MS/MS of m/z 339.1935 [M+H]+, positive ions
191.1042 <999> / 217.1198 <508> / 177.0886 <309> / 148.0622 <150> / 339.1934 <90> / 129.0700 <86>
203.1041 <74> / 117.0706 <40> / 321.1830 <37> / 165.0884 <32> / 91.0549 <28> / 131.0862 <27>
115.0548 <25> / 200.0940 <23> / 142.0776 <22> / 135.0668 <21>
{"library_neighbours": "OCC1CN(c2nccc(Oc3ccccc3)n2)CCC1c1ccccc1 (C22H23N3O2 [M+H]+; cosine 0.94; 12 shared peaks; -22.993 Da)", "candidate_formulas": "C18H22N6O (+2.1 ppm), C12H24F2N6O3 (-4.6 ppm), C23H24F2 (+4.8 ppm); 35 CHNOPSFCl formulas within 10 ppm", "formula": "C18H22N6O", "smiles": "Cn1ncc2c(N)nc(N3CCC(c4ccccc4)C(CO)C3)nc21", "instrument": "Bruker timsTOF Pro 2", "collision_energy": "40 eV", "ccs": "183.4"}
